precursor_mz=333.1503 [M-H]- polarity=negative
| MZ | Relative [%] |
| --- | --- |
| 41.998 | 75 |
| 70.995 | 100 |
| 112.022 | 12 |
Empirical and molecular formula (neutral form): C15H22N6OS
Assigned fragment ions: 41.998 CNO-
Structural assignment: CCNc1cc(NCCNC(=O)c2sc(C)nc2C)nc(C)n1
Instrument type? Orbitrap ID-X
CE: NCE 60%
